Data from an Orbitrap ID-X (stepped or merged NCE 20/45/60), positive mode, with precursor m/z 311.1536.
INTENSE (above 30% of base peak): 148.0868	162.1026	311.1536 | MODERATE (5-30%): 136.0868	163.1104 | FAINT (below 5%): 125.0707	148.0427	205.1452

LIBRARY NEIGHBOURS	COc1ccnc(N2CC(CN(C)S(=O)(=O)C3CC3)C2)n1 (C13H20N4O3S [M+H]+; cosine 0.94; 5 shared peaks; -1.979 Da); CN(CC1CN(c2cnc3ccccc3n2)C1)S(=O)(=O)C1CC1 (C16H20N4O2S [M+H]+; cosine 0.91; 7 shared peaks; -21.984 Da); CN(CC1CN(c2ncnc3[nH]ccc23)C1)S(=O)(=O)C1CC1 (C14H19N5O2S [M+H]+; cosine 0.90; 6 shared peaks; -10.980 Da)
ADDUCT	[M+H]+
NEUTRAL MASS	310.1463
CANDIDATE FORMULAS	C14H22N4O2S (-0.1 ppm), C12H16F2N8 (-0.9 ppm), C11H20F2N4O4 (+3.4 ppm), C11H23FN4O3S (-3.8 ppm), C16H23ClN2O2 (+4.9 ppm); 14 CHNOPSFCl formulas within 5 ppm
FORMULA	C14H22N4O2S
FRAGMENTS	163.1104 C9H13N3+; 162.1026 C9H12N3+; 148.0868 C8H10N3+; 136.0868 C7H10N3+
SMILES	Cc1cc(C)nc(N2CC(CN(C)S(=O)(=O)C3CC3)C2)n1
